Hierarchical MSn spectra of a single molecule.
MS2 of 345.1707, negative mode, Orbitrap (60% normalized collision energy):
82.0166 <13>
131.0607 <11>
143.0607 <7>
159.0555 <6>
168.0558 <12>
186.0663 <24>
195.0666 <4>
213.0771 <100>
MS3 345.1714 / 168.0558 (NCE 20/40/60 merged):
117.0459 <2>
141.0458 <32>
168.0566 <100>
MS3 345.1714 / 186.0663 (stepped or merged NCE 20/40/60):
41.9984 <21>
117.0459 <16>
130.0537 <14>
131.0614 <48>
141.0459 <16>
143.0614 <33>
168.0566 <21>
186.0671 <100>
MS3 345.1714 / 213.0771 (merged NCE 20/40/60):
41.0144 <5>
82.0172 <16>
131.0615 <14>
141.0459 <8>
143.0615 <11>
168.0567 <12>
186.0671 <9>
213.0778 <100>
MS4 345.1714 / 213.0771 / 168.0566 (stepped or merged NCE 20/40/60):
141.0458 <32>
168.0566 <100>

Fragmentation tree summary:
C21H21N4O-, minus C11H15NO gives C10H6N3-
C21H21N4O-, minus C11H13N gives C10H8N3O-
C21H21N4O-, minus C10H12 gives C11H9N4O-, minus CH3NO gives C10H6N3-
Question: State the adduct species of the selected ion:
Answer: [M-H]-
Question: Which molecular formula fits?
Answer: C21H22N4O
Question: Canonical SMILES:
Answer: C1(=N)C(c2nc3ccccc3[nH]2)=C(O)CN1C(C)CCc1ccccc1
